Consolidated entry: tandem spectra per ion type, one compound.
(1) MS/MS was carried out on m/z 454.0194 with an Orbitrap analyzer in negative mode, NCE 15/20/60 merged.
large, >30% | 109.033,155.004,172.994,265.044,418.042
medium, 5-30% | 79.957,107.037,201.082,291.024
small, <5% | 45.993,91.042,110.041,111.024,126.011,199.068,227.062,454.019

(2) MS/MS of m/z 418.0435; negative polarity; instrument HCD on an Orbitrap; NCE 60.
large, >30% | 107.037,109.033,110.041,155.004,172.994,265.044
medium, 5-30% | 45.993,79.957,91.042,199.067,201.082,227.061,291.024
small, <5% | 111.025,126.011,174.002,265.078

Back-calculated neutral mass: 419.0500 from 454.0194 as [M+Cl]-, 419.0508 from 418.0435 as [M-H]-.
Provide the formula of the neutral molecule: C19H15ClFN3O3S. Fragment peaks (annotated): from the [M-H]- precursor, 126.011 C6H5ClN-, 110.041 C6H5FN-, 91.042 C6H5N-, 79.957 O3S-. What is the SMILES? O=C(Nc1ccc(Cl)cc1)Nc1ccc(S(=O)(=O)Nc2ccc(F)cc2)cc1.
